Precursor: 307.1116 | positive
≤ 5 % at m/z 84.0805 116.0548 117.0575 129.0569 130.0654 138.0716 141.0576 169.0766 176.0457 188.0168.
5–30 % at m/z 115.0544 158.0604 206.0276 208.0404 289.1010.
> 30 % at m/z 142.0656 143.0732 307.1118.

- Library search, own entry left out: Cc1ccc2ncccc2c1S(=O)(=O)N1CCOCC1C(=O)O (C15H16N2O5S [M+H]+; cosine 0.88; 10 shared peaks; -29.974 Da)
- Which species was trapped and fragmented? [M+H]+
- Theoretical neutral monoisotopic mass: 306.1038
- Formulas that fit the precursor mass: C10H21F2O6P (-0.2 ppm), C8H18N8OS2 (-0.6 ppm), C9H17F3N2O6 (+1.5 ppm), C15H18N2O3S (+1.7 ppm); 50 CHNOPSFCl formulas within 10 ppm
- Give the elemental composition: C15H18N2O3S
- Neutral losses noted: H2O (water) to 289.1010
- Annotation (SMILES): Cc1ccc2ncccc2c1S(=O)(=O)NCC(O)C1CC1
- Putative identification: N-(2-cyclopropyl-2-hydroxyethyl)-6-methylquinoline-5-sulfonamide
- Instrument: Bruker timsTOF Pro 2
- Energy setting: 20/40/60 eV combined
- Collision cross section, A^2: 172.0
